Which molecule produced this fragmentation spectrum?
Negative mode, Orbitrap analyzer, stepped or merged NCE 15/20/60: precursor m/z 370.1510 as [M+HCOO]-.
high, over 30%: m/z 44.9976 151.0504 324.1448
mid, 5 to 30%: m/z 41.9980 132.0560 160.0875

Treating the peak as [M+HCOO]- leaves a neutral of 370.1510 - 44.9982 = 325.1528 Da.
16 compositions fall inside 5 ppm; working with C17H19N5O2 (-3.3 ppm; RDBE 11).
Going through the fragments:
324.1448 C17H18N5O2-, loss of formic acid from the adduct (CH2O2)
160.0875 C9H10N3-, loss of C9H10N2O4
151.0504 C7H7N2O2-, loss of C11H13N3O2
132.0560 C7H6N3-, loss of C11H14N2O4
41.9980 CNO-, loss of C17H20N4O3; cyanate
The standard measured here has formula C17H19N5O2 and structure CCn1c(CCNC(=O)c2ccc(OC)nc2)nc2cccnc21.
